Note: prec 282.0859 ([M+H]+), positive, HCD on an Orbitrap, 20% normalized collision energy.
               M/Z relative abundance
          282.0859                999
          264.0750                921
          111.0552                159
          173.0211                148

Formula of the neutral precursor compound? C13H10F3N3O. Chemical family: Benzene and substituted derivatives / Trifluoromethylbenzenes. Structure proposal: Nc1ccc(NC(=O)c2ccc(C(F)(F)F)cc2)nc1. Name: TFAP.
